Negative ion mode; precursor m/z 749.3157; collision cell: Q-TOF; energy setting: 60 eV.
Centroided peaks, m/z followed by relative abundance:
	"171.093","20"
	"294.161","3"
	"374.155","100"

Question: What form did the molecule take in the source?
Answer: [2M-H]-
Question: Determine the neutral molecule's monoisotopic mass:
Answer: 375.1617
Question: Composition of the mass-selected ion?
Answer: C38H49N6O6S2-
Question: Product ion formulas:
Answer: 374.155 C19H24N3O3S-; 294.161 C18H20N3O-; 171.093 C11H11N2-
Question: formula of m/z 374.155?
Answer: C19H24N3O3S-
Question: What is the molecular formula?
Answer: C19H25N3O3S
Question: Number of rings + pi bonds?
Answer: 9
Question: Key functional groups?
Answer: amide; sulfone; benzene ring; pyrazole
Question: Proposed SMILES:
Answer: Cc1ccc(-c2cc(C(=O)NC3CCC(S(C)(=O)=O)CC3)[nH]n2)cc1C
Question: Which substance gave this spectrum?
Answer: 3-(3,4-dimethylphenyl)-N-(4-methanesulfonylcyclohexyl)-1H-pyrazole-5-carboxamide
